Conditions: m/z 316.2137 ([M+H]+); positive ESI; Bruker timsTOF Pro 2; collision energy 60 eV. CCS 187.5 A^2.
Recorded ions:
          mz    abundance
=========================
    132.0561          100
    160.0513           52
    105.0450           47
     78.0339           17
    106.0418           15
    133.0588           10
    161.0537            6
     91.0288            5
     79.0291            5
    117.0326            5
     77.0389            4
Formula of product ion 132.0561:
C7H6N3+
Anyone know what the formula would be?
C17H25N5O
Rings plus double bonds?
8
Molecular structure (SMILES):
Cc1[nH]nc2ncc(C(=O)N3CCN(CCC(C)C)CC3)cc12
